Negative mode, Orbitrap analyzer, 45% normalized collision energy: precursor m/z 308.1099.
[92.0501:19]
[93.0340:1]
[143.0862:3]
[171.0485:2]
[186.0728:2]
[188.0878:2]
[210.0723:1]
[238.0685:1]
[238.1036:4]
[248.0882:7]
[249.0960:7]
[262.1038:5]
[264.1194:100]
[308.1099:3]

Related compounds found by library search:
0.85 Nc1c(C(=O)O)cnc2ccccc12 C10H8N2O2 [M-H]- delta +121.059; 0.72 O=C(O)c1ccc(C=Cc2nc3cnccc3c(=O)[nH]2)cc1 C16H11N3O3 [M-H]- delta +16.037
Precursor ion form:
[M-H]-
Which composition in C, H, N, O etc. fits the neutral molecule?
C19H16FNO2
Major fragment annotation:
264.1194 C18H15FN-; 262.1038 C18H13FN-; 249.0960 C17H12FN-; 248.0882 C17H11FN-; 238.1036 C16H13FN-; 92.0501 C6H6N-
2D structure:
CCc1c(O)cc(-c2ccc(F)cc2)n(-c2ccccc2)c1=O
